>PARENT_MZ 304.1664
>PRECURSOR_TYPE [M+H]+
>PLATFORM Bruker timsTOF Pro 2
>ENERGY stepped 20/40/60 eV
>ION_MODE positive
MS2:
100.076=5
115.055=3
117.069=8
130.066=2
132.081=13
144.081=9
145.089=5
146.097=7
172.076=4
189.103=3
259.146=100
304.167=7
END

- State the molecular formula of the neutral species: C16H21N3O3
- Report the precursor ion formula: C16H22N3O3+
- Peak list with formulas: 259.146 C15H19N2O2+; 146.097 C10H12N+; 144.081 C10H10N+; 132.081 C9H10N+; 117.069 C9H9+
- What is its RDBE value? 8
- SMILES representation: NC(=O)C1c2ccccc2CCN1CC(=O)N1CCOCC1
